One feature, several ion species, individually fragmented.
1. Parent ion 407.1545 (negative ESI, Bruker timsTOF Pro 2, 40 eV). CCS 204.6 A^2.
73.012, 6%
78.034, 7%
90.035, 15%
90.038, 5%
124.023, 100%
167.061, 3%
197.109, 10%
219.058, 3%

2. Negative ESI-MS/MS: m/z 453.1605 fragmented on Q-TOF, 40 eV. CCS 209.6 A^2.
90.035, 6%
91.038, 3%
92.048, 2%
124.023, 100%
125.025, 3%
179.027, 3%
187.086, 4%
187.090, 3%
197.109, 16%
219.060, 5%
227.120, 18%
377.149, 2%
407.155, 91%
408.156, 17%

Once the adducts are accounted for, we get 408.1618 from 407.1545 as [M-H]-; 408.1623 from 453.1605 as [M+HCOO]-.
From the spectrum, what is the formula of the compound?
C22H24N4O2S
Assigned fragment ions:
from the [M+HCOO]- precursor, 407.155 C22H23N4O2S-; 227.120 C14H15N2O-; 219.060 C11H11N2OS-; 197.109 C13H13N2-; 124.023 C6H6NS-
Annotated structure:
O=C(NCc1nc(C2CC2)cs1)C1CCOC1c1cnn(Cc2ccccc2)c1
